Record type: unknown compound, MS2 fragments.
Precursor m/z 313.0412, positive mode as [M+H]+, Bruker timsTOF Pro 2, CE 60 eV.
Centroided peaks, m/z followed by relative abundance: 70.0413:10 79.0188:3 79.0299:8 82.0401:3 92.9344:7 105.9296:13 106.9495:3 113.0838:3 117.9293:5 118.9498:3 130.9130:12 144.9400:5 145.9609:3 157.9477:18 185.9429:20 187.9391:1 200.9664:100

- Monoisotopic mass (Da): 312.0334
- Write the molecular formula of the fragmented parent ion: C10H14BrN6O+
- Base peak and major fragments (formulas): 200.9664 C6H6BrN2O+; 157.9477 C4H3BrN2+; 144.9400 C3H2BrN2+; 70.0413 C2H4N3+
- Note: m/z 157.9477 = C4H3BrN2+
- What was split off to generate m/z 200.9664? C4H8N4
- Give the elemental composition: C10H13BrN6O
- Double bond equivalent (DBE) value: 7
- Which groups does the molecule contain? amide, pyrazole, aryl bromide
- Please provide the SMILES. CCc1n[nH]c(C(=O)N(C)Cc2nnc[nH]2)c1Br
